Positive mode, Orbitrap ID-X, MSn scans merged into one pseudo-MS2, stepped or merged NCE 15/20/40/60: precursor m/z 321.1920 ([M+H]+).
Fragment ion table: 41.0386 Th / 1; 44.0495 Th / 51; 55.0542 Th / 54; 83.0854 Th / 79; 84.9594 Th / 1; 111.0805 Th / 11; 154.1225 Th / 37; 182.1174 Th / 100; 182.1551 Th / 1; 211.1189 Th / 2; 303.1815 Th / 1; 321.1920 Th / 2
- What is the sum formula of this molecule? C16H24N4O3
- Structural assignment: CC(NC(=O)C1CCCCC1)C(=O)NCc1nc(C2CC2)no1
